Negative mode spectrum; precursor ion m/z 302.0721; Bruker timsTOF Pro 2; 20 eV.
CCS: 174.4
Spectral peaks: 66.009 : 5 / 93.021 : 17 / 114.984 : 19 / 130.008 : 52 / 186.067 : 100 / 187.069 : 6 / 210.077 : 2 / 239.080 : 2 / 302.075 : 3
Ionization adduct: [M-H]-
Mass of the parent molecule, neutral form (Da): 303.0790
Precursor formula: C13H12N5O2S-
Major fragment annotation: 130.008 C3H4N3OS-; 66.009 C2N3-
Calculated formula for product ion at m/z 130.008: C3H4N3OS-
Going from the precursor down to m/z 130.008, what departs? C10H8N2O
Deduce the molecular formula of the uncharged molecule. C13H13N5O2S
Degree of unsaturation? 10
Please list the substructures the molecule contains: benzene ring
SMILES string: c1ccc(-c2noc(Cn3cnnc3S(C)=O)n2)cc1C
